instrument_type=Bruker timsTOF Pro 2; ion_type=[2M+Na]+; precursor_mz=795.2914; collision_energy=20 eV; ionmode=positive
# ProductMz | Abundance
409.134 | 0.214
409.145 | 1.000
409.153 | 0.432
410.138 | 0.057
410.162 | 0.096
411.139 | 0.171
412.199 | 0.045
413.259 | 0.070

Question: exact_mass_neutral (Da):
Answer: 386.1525
Question: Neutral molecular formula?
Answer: C18H22N6O2S
Question: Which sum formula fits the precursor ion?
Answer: C36H44N12NaO4S2+
